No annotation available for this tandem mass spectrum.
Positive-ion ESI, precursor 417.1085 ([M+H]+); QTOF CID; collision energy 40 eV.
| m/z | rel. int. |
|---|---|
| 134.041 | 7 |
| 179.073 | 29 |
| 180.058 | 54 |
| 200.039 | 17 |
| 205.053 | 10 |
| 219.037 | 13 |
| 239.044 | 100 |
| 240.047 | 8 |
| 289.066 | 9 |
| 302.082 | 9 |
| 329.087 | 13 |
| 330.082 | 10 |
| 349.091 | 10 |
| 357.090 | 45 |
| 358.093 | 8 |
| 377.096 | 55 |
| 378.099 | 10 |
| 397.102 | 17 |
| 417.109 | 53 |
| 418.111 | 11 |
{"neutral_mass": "416.1009", "precursor_ion": "C19H13F4N6O+", "fragments": "397.102 C19H12F3N6O+, 377.096 C19H11F2N6O+, 357.090 C19H10FN6O+, 239.044 C11H6F3N2O+, 219.037 C11H5F2N2O+", "formula": "C19H12F4N6O", "rdbe": "15", "name": "N-[2-fluoro-4-(1H-1,2,4-triazol-3-yl)phenyl]-1-phenyl-5-(trifluoromethyl)-1H-pyrazole-4-carboxamide", "smiles": "O=C(Nc1ccc(-c2nc[nH]n2)cc1F)c1cnn(-c2ccccc2)c1C(F)(F)F"}
